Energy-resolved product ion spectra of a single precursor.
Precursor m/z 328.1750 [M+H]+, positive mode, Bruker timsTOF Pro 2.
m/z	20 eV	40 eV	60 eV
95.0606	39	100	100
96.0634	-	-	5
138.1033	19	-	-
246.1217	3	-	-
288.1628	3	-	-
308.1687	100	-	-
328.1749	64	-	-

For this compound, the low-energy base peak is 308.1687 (C15H20F2N5+) and the high-energy base peak is 95.0606 (C5H7N2+).
Question: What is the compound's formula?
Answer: C15H20F3N5
Question: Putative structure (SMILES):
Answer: CN(Cc1cnn(C)c1)CC1CCc2nc(C(F)(F)F)cn2C1
